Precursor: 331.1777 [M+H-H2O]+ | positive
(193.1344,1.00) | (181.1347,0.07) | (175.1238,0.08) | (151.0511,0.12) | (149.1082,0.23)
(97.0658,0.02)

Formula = C17H24N4O4
Precursor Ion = C17H23N4O3+
Fragments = 193.1344 C11H17N2O+, 181.1347 C10H17N2O+, 175.1238 C11H15N2+, 151.0511 C7H7N2O2+, 149.1082 C9H13N2+
Smiles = c1nn(C)c(C(=O)N2CCCC(C(=O)N3CCCCC3)C2)c1C(=O)O
Instrument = Bruker timsTOF Pro 2
Collision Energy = 20 eV
Ccs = 179.7
